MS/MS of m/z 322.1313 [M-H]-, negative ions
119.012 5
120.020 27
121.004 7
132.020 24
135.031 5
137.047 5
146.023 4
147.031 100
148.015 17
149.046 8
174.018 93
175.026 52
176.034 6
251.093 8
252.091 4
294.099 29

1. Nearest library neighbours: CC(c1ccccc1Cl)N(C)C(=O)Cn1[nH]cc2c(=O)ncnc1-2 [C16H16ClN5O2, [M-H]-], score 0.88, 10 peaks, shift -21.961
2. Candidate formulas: C17H17N5O2 (+1.1 ppm), C14H21ClF3N3 (+3.0 ppm), C12H17F4N5O (+5.1 ppm), C15H16F3N5 (+8.7 ppm); 34 CHNOPSFCl formulas within 10 ppm
3. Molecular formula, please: C17H17N5O2
4. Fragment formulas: 294.099 C15H12N5O2-; 175.026 C7H3N4O2-; 174.018 C7H2N4O2-; 147.031 C6H3N4O-; 120.020 C5H2N3O-
5. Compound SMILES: c1(C2(NC(=O)Cn3[nH]cc4c(=O)ncnc3-4)CCC2)ccccc1
6. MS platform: Bruker timsTOF Pro 2
7. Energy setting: 40 eV
8. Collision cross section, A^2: 262.6
